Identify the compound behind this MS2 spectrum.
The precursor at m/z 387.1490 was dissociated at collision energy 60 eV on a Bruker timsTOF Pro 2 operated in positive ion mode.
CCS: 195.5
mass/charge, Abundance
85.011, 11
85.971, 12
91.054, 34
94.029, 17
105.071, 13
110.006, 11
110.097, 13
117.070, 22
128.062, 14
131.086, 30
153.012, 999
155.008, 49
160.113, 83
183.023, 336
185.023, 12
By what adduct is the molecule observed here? [M+H]+
Determine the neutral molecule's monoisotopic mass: 386.1413
Which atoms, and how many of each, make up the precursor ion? C19H23N4O3S+
Note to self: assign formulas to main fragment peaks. 160.113 C11H14N+, 153.012 C6H5N2OS+, 131.086 C10H11+, 91.054 C7H7+
Which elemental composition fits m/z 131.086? C10H11+
Name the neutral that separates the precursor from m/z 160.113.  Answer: C8H9N3O3S
So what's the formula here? C19H22N4O3S
RDBE: 11
Which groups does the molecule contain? amide; urea; benzene ring; piperidine; thiazole
Which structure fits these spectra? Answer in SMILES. C(N)(=O)C1(c2ccccc2)CCN(C(=O)Nc2nc3c(s2)COCC3)CC1
Identify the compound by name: 4-phenyl-N1-{4H,6H,7H-pyrano[4,3-d][1,3]thiazol-2-yl}piperidine-1,4-dicarboxamide
